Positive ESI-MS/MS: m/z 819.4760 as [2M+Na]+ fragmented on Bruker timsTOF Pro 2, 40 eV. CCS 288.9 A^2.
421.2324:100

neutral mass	398.2430
formula	C21H30N6O2
